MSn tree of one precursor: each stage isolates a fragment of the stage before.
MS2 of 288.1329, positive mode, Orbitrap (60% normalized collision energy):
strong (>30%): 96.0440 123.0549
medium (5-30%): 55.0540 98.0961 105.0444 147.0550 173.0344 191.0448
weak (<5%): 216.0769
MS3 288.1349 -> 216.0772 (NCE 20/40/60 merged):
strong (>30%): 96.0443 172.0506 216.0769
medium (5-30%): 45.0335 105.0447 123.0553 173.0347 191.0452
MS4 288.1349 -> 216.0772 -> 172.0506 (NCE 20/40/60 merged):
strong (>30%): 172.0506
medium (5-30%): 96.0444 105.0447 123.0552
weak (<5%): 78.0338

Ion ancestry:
C15H18N3O3+ -(C4H8O)-> C11H10N3O2+ -(C2H4O)-> C9H6N3O+
adduct: [M+H]+
formula: C15H17N3O3
smiles: O=C(c1cnc2ccccn2c1=O)N(CCO)C1CCC1
